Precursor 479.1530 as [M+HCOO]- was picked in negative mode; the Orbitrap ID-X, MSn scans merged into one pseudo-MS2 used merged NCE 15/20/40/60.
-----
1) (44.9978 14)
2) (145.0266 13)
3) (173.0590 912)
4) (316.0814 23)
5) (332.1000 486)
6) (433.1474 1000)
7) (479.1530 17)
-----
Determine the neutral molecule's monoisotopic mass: 434.1566. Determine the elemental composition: C21H21F3N4O3. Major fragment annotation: 433.1474 C21H20F3N4O3-. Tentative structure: Cc1nc2ccc(NCc3cccc(C(F)(F)F)c3)cc2n(CCNC(=O)CO)c1=O.
